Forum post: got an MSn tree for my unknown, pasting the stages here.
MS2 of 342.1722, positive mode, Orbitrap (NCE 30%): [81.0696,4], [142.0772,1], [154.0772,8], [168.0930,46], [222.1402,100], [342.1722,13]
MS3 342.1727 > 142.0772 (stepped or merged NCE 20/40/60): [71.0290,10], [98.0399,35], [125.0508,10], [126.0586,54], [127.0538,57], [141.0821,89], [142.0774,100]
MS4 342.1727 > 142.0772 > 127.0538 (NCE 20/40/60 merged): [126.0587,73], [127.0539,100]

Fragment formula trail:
C18H21FN5O+ -(C12H12N2O)-> C6H9FN3+ -(CH3)-> C5H6FN3+
Adduct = [M+H]+
Formula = C18H20FN5O
Smiles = CCc1ncnc(N2CCCC(COc3cc(C#N)ccn3)C2)c1F
